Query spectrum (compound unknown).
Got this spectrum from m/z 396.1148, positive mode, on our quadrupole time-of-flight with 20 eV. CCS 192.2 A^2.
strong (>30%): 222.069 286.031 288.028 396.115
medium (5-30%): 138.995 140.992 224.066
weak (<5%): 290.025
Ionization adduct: [M+H]+
What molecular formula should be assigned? C18H22ClN3O3S
Which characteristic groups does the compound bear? amide; nitrile; sulfonamide; benzene ring; piperidine; aryl chloride
In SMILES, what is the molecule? N#CC1CCN(S(=O)(=O)C2CCCN(C(=O)c3cccc(Cl)c3)C2)CC1
